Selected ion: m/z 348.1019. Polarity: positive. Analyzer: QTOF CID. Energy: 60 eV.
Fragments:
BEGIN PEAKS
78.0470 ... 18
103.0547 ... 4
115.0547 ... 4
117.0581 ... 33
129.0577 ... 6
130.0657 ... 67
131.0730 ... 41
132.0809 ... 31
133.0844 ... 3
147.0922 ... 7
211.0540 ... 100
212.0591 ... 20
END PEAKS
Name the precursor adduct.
[M+H]+
Top-ranked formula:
C16H17N3O4S
What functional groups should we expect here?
aniline nitrogen, nitro, sulfonamide, benzene ring
Structure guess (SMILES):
NS(=O)(=O)c1ccc2c(c1)N(Cc1ccccc1[N+](=O)[O-])CCC2
